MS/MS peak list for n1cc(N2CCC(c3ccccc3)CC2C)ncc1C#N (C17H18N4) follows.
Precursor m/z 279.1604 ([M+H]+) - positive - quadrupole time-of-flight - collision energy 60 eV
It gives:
mz,intensity,formula
77.0139,55,C4HN2+
79.0296,30,C4H3N2+
91.0547,100,C7H7+
104.0248,50,C5H2N3+
106.0404,79,C5H4N3+
115.0547,39,C9H7+
117.0701,14,C9H9+
133.0518,51,C6H5N4+
